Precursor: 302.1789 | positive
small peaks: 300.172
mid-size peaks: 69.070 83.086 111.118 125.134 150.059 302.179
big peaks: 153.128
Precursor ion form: [M+H]+. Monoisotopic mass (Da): 301.1712. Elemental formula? C15H27NO3S. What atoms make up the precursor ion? C15H28NO3S+. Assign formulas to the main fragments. 153.128 C10H17O+; 150.059 C5H12NO2S+; 125.134 C9H17+; 111.118 C8H15+; 83.086 C6H11+; 69.070 C5H9+. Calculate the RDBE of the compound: 3. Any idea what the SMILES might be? CC1CN(C(=O)CC2CCCCC2(C)C)CCS1(=O)=O. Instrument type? Bruker timsTOF Pro 2. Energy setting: 20 eV. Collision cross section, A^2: 174.4.
